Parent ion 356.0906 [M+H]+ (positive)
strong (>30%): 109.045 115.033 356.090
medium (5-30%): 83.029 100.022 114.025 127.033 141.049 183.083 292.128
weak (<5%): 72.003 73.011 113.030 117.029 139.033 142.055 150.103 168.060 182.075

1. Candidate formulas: C23H14FNS (+0.6 ppm), C15H18FN3O2S2 (+2.5 ppm), C16H18ClNO6 (+3.0 ppm), C20H12F3NO2 (+3.7 ppm), C16H15F2NO6 (-9.6 ppm); 107 CHNOPSFCl formulas within 10 ppm
2. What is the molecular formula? C15H18FN3O2S2
3. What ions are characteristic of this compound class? 109.045 = fluorobenzyl
4. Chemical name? 1-[(3-fluorophenyl)methanesulfonyl]-4-(4-methyl-1,3-thiazol-2-yl)piperazine
5. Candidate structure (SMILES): Cc1csc(N2CCN(S(=O)(=O)Cc3cccc(F)c3)CC2)n1
6. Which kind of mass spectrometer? Bruker timsTOF Pro 2
7. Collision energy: 20/40/60 eV combined
8. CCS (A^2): 176.0
